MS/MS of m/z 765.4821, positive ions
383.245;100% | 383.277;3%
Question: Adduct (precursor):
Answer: [2M+H]+
Question: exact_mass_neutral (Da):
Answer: 382.2369
Question: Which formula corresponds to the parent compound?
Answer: C22H30N4O2
Question: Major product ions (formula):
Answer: 383.245 C22H31N4O2+
Question: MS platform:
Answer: Bruker timsTOF Pro 2
Question: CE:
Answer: 40 eV
Question: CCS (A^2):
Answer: 283.0
